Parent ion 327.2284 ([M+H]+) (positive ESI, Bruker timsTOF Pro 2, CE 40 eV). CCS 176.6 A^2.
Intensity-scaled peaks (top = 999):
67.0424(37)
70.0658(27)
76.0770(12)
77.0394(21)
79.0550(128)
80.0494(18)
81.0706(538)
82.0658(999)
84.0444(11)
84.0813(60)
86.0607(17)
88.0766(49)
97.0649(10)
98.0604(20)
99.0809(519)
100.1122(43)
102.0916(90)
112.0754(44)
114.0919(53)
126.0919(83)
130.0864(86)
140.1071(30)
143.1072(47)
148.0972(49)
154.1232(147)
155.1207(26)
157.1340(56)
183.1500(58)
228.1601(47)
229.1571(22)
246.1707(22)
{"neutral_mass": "326.2206", "precursor_ion": "C17H31N2O4+", "fragments": "99.0809 C6H11O+, 82.0658 C5H8N+, 81.0706 C6H9+", "formula": "C17H30N2O4", "rdbe": "4", "groups": "amide, secondary amine, morpholine, pyrrolidine", "smiles": "CC1CN(C(=O)C(C)OCC2CCCCO2)CC2(CCNC2)O1", "name": "1-{7-methyl-6-oxa-2,9-diazaspiro[4.5]decan-9-yl}-2-[(oxan-2-yl)methoxy]propan-1-one"}
